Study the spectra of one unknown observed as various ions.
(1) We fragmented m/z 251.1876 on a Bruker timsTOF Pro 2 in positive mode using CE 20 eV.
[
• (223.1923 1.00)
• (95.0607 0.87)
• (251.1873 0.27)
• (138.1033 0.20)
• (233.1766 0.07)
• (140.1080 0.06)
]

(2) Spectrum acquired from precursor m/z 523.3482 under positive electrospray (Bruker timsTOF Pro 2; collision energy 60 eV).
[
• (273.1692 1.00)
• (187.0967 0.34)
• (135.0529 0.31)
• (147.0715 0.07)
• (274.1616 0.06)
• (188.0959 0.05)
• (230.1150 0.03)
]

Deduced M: 250.1803 from 251.1876 as [M+H]+, 250.1795 from 523.3482 as [2M+Na]+.
Formula	C13H22N4O
Fragments	from the [2M+Na]+ precursor, 273.1692 C13H22N4NaO+; 187.0967 C10H11N4+; 135.0529 C5H8N2NaO+
Smiles	CC1(CCC)C(=O)NCCN1Cc1ccn(C)n1
